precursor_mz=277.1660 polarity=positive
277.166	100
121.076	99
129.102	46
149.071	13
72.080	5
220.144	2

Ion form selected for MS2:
[M+H]+
So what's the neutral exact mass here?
276.1586
Write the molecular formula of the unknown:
C14H20N4O2
Which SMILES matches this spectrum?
CC1CN(C(=O)C2CCCc3[nH]ncc32)CC(=O)N1C
Instrument:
Orbitrap ID-X
Which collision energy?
NCE 20%
